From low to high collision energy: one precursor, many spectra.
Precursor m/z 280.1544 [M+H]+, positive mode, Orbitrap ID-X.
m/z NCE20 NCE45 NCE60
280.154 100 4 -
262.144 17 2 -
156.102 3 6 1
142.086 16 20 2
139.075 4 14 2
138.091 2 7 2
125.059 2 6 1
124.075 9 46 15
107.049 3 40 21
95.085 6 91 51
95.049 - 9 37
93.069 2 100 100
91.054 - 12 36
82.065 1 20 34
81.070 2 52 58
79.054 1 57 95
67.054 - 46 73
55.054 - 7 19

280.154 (C15H22NO4+) rules the low-energy spectrum, and 93.069 (C7H9+) rules the high-energy one.
Q: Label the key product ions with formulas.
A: 262.144 C15H20NO3+, 142.086 C7H12NO2+, 139.075 C8H11O2+, 124.075 C7H10NO+, 107.049 C7H7O+, 95.085 C7H11+, 95.049 C6H7O+, 93.069 C7H9+
Q: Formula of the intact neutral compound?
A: C15H21NO4
Q: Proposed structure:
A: O=C(NC1CC=CCC1C(=O)O)C1CCC2CC1CO2
